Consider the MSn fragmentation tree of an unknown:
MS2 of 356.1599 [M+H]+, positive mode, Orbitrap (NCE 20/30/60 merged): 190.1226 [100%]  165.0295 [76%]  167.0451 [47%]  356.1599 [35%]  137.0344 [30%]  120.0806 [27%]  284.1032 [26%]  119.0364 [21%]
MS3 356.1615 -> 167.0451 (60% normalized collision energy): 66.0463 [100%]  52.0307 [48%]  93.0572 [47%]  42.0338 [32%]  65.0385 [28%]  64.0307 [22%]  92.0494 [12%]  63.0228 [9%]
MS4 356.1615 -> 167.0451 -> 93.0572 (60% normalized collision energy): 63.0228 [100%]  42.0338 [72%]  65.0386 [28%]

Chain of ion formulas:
C19H22N3O4+ -(C12H15NO)-> C7H7N2O3+ -(CNO3)-> C6H7N+
{"formula": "C19H21N3O4", "smiles": "Cc1ncc([N+](=O)[O-])cc1C(=O)N1CC(c2ccccc2)OCC1(C)C"}
